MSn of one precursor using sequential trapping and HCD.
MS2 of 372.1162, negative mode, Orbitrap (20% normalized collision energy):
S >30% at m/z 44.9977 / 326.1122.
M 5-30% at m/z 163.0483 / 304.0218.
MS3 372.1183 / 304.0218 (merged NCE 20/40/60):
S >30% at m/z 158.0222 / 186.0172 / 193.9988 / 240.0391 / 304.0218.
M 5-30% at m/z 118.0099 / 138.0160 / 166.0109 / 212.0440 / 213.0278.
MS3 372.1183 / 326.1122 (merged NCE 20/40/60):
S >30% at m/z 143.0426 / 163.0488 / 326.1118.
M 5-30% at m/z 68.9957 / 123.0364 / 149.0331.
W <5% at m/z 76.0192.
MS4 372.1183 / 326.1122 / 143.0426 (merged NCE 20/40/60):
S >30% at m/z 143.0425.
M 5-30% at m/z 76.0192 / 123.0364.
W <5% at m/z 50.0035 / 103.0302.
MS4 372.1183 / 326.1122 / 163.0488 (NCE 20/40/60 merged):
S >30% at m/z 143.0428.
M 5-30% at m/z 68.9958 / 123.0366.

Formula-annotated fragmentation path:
C16H17F3N3O4-, minus CH2O2 gives C15H15F3N3O2-, minus C9H10FNO2 gives C6H5F2N2-
C16H17F3N3O4-, minus CH2O2 gives C15H15F3N3O2-, minus C9H9NO2 gives C6H6F3N2-
- Fragmented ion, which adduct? [M+HCOO]-
- What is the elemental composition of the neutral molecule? C15H16F3N3O2
- What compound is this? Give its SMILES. c1cc(OC)ccc1CNC(=O)Cn1nc(C(F)(F)F)cc1C
